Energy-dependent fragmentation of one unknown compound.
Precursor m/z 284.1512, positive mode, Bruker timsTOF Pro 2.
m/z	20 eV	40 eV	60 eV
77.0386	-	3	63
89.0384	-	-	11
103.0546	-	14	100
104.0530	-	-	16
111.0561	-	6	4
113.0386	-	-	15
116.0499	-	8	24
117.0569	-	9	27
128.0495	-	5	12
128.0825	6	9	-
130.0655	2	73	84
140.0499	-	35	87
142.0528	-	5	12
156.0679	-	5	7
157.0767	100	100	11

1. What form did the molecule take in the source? [M+H]+
2. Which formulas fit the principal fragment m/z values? 157.0767 C10H9N2+, 142.0528 C9H6N2+, 140.0499 C10H6N+, 128.0495 C9H6N+, 77.0386 C6H5+
3. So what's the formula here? C15H17N5O
4. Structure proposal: CC(C)c1nnc(NCc2c[nH]nc2-c2ccccc2)o1
5. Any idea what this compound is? N-[(3-phenyl-1H-pyrazol-4-yl)methyl]-5-(propan-2-yl)-1,3,4-oxadiazol-2-amine
